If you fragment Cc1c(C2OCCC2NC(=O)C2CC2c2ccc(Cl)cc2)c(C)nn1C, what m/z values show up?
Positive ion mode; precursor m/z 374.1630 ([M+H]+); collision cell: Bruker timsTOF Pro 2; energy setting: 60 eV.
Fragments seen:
s 30-100%: 115.055 / 144.058 | m 5-30%: 111.092 / 116.063 / 123.092 / 161.016 | w 0-5%: 143.049
Ion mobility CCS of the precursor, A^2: 198.2
